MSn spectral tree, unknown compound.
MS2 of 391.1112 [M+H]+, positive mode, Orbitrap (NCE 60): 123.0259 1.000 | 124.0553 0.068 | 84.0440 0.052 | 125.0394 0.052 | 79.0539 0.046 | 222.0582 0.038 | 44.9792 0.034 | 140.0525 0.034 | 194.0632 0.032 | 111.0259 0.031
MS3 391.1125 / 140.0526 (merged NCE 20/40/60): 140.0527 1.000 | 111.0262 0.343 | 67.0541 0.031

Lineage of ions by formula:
C19H20FN2O4S+, minus C12H10FNO4 gives C7H10NS+
FORMULA: C19H19FN2O4S
SMILES: O=C(CCC(=O)N1CCc2sccc2C1)NC(C(=O)O)c1ccccc1F
